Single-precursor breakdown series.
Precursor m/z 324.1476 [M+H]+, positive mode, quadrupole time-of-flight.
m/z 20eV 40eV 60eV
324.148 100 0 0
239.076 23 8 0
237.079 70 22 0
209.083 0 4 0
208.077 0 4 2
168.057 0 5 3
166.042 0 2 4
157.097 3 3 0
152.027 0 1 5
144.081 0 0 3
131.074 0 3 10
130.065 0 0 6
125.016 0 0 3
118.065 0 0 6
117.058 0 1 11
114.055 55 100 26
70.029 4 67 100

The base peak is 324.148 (C16H23ClN3O2+) when the collision energy is low and 70.029 (C3H4NO+) when it is high.
- Major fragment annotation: 237.079 C12H14ClN2O+, 117.058 C8H7N+, 114.055 C5H8NO2+, 70.029 C3H4NO+
- MolecularFormula: C16H22ClN3O2
- 2D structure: c1ccc(Cl)c(C)c1N1CCN(C(=O)N2CCOCC2)CC1
- Compound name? 4-[4-(3-chloro-2-methylphenyl)piperazine-1-carbonyl]morpholine
